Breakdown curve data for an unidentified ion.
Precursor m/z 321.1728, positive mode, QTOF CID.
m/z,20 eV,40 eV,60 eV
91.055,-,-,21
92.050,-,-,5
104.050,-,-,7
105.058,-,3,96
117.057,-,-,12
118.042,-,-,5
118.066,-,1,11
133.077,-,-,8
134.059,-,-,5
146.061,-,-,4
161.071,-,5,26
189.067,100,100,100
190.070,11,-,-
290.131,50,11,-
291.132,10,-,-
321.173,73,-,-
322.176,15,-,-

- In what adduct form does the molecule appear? [M+H]+
- Which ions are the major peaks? 290.131 C15H17FN3O2+, 189.067 C10H9N2O2+, 161.071 C9H9N2O+, 118.066 C5H9FNO+
- Neutral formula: C16H21FN4O2
- Molecular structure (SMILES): C1(CNC)CC(F)CN1C(=O)c1ccc(N2CCNC2=O)cc1
